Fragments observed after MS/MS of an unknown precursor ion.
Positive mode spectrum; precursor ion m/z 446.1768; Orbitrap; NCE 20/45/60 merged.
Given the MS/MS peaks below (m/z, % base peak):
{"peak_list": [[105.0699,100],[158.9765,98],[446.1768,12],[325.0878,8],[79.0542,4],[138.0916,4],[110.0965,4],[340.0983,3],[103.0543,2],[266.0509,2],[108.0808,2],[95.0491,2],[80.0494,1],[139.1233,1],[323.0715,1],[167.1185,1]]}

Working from [M+H]+: M = 446.1768 - 1.0073 = 445.1695 Da.
Mass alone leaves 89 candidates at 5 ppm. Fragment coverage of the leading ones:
C19H26ClF2N5O3 +0.7 ppm, 100%
C21H30Cl2FN3O2 -0.9 ppm, 100%
C24H29Cl2N3O +1.7 ppm, 100%
Coverage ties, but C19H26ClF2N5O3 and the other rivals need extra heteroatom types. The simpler C24H29Cl2N3O is right (+1.7 ppm; RDBE 11).
Fragment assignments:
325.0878 C16H19Cl2N2O+, loss of C8H11N
158.9765 C7H5Cl2+, loss of C17H25N3O
138.0916 C8H12NO+, loss of C16H18Cl2N2
105.0699 C8H9+, loss of C16H21Cl2N3O
79.0542 C6H7+, loss of C18H23Cl2N3O
Proposed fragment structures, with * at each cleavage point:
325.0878 *C(=O)N1CCCC2(CCN(Cc3ccc(Cl)c(Cl)c3)C2)C1
158.9765 *Cc1ccc(Cl)c(Cl)c1
105.0699 *Cc1ccc(C)cc1
79.0542 *c1ccc(*)cc1
ID: Cc1ccc(CNC(=O)N2CCCC3(CCN(Cc4ccc(Cl)c(Cl)c4)C3)C2)cc1  FORMULA: C24H29Cl2N3O
Compound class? Organoheterocyclic compounds > Azaspirodecane derivatives
